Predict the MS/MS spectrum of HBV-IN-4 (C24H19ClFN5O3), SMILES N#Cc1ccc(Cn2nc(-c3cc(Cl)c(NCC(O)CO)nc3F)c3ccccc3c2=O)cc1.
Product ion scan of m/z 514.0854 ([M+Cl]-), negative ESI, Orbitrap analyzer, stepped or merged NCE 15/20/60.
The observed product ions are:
+++, > 30 %: 478.1065 [C24H18ClFN5O3-]
++, 5–30 %: 288.0209
+, ≤ 5 %: 239.0494, 268.0143, 302.0357
